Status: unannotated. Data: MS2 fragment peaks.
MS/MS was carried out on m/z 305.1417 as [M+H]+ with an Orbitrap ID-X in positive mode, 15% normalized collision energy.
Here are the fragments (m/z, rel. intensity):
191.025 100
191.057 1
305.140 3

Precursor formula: C17H22ClN2O+
What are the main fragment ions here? 191.025 C11H8ClO+
Calculated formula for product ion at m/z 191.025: C11H8ClO+
Precursor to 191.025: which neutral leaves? C6H14N2
Molecular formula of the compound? C17H21ClN2O
What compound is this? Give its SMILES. Clc1cccc(-c2ccc(CNCC3CCNCC3)o2)c1
